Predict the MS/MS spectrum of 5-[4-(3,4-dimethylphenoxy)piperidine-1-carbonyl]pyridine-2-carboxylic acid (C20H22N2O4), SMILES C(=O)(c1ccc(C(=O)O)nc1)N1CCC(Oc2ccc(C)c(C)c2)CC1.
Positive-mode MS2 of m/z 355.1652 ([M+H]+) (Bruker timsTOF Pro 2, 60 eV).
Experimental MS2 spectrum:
78.0348  26 C5H4N+
79.0552  23 C6H7+
105.0715  100 C8H9+
106.0295  35 C6H4NO+
133.1024  28 C10H13+
135.0813  62 C9H11O+
155.0745  21 C11H9N+
161.0968  47 C11H13O+
CCS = 196.8
